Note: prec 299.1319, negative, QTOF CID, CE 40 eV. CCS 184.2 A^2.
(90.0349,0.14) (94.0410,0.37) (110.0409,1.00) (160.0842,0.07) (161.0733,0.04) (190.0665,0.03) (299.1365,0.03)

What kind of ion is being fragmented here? [M-H]-. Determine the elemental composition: C16H17FN4O. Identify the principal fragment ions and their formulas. 161.0733 C9H9N2O-; 110.0409 C6H5FN-; 94.0410 C4H4N3-; 90.0349 C6H4N-. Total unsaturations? 10. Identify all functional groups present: amide; benzene ring; piperidine; aryl fluoride. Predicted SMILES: O=C(Nc1cccc(F)c1)C1CCN(c2cnccn2)CC1.
